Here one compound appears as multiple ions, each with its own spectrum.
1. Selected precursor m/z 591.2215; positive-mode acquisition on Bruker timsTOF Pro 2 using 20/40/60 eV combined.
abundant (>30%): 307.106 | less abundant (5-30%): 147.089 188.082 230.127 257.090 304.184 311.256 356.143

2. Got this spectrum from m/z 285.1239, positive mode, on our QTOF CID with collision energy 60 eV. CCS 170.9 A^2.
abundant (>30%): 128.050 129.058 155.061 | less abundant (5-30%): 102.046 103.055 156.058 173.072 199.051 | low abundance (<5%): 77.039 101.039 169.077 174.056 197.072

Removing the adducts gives 284.1161 from 591.2215 as [2M+Na]+; 284.1166 from 285.1239 as [M+H]+.
Composition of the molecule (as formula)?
C16H16N2O3
Fragmentation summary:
from the [M+H]+ precursor, 173.072 C10H9N2O+, 155.061 C10H7N2+, 129.058 C9H7N+, 128.050 C9H6N+, 77.039 C6H5+
Elucidated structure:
O=C(NC1CCCC1C(=O)O)c1ccc2ncccc2c1
Compound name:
2-(quinoline-6-amido)cyclopentane-1-carboxylic acid
